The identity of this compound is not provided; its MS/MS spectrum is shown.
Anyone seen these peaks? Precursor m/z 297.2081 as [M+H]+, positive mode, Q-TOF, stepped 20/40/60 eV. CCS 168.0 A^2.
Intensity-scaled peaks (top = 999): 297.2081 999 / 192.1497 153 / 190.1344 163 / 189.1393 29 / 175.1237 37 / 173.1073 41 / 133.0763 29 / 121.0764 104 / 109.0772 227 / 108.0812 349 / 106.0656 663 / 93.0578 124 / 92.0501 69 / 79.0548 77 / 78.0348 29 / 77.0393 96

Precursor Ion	C18H25N4+
Formula	C18H24N4
Rdbe	9
Groups	tertiary amine, pyridine, pyrrolidine
Smiles	Cc1ccnc(NCC2CCN(Cc3cccnc3C)C2)c1
